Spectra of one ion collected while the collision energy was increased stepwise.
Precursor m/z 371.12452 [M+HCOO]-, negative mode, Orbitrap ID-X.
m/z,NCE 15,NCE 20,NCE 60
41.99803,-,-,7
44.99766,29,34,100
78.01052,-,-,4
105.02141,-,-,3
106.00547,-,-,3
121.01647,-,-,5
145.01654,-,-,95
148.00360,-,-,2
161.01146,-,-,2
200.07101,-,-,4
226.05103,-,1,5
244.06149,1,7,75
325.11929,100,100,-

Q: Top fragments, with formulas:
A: 325.11929 C18H17N2O4-; 145.01654 C8H3NO2-
Q: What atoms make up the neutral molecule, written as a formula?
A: C18H18N2O4
Q: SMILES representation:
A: CC(C)CNC(=O)c1ccc2c(c1)C(=O)N(Cc1ccco1)C2=O
